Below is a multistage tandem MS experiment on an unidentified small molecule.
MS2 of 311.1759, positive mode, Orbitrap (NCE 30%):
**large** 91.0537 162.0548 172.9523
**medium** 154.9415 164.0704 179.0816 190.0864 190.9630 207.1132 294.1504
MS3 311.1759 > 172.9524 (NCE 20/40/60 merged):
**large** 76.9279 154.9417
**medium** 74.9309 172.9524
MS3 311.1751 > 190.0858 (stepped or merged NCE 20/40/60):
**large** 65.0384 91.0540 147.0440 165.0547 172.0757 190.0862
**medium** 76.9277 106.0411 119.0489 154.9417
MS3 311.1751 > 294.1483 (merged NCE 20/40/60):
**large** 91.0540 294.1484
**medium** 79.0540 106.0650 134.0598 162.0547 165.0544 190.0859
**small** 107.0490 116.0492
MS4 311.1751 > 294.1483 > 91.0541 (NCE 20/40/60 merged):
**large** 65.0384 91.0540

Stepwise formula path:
C19H23N2O2+ -(C8H11N)-> C11H12NO2+
C19H23N2O2+ -(H3N)-> C19H20NO2+ -(C12H13NO2)-> C7H7+
Precursor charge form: [M+H-H2O]+. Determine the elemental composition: C19H24N2O3. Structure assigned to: labetalol. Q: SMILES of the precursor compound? CC(CCc1ccccc1)NCC(O)c1ccc(O)c(C(N)=O)c1.
